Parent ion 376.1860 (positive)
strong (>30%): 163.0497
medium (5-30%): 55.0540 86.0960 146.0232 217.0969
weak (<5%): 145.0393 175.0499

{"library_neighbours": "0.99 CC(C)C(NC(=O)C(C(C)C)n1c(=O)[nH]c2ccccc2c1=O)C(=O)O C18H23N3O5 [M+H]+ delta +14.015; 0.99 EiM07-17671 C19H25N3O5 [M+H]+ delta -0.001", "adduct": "[M+H]+", "neutral_mass": "375.1794", "formula": "C19H25N3O5", "fragments": "217.0969 C12H13N2O2+, 163.0497 C8H7N2O2+, 146.0232 C8H4NO2+", "class": "Organic acids and derivatives / Carboxylic acids and derivatives", "smiles": "CC(C)CC(NC(=O)C(C(C)C)n1c(=O)[nH]c2ccccc2c1=O)C(=O)O", "name": "EiM07-17670", "instrument": "Orbitrap ID-X", "collision_energy": "60% (normalized)"}
